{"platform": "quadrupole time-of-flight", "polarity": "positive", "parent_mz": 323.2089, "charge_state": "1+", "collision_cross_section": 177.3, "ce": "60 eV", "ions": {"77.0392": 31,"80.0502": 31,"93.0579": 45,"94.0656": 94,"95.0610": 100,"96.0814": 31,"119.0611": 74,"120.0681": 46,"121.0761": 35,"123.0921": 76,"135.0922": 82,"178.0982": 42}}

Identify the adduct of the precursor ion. [M+H]+
Formula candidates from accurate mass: C14H31N2O4P (-1.6 ppm), C16H26N4O3 (+3.5 ppm), C14H28F2N4S (+4.2 ppm), C16H26F4N2 (-4.9 ppm), C11H24F2N8O (-7.7 ppm); 18 CHNOPSFCl formulas within 10 ppm
What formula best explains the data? C16H26N4O3
Give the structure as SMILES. COC1CN(C(=O)NCc2c(C3CC3)cnn2C)C(C)(CO)C1
